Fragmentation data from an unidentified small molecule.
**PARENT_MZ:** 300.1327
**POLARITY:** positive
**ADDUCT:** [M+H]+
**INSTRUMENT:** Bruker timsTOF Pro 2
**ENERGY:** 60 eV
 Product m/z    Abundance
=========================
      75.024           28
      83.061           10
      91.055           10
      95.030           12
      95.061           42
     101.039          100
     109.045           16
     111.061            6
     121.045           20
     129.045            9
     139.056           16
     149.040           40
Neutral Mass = 299.1245
Diagnostic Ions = 109.045 = fluorobenzyl
Formula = C14H16F3N3O
Groups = secondary amine, benzene ring, pyrazole, aryl fluoride
Smiles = n1ccc(CNC(C)c2ccc(F)cc2OC(F)F)n1C
